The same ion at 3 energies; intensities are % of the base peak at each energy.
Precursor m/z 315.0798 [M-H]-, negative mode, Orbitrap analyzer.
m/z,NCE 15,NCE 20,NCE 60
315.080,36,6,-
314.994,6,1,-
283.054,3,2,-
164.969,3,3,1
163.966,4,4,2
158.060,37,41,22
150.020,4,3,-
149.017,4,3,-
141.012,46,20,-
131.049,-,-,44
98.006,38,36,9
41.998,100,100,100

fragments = 158.060 C10H8NO-, 141.012 C5H5N2OS-, 98.006 C4H4NS-, 41.998 CNO-
formula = C16H16N2O3S
smiles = COC(CNC(=O)Nc1cccs1)c1cc2ccccc2o1
